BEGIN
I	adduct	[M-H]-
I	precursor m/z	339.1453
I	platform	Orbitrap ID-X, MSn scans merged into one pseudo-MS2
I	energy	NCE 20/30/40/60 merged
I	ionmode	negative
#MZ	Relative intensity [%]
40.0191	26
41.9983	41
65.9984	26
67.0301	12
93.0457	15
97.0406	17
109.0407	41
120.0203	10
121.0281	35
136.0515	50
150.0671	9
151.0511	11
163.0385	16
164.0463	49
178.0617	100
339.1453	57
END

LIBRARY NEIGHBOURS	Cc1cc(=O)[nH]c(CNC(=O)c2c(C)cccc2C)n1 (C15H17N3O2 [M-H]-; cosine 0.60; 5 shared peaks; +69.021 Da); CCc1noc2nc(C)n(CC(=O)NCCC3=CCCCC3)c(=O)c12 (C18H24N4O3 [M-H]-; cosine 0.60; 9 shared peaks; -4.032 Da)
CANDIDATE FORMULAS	C18H20N4O3 (-2.8 ppm), C9H22FN8O3P (-3.2 ppm), C11H25N4O6P (+4.1 ppm), C16H19F3N4O (+4.4 ppm); 26 CHNOPSFCl formulas within 5 ppm
FORMULA	C18H20N4O3
SMILES	Cc1ccc(CCNC(=O)Cn2c(C)nc3onc(C)c3c2=O)cc1
NAME	2-{3,6-DIMETHYL-4-OXO-4H,5H-[1,2]OXAZOLO[5,4-D]PYRIMIDIN-5-YL}-N-[2-(4-METHYLPHENYL)ETHYL]ACETAMIDE
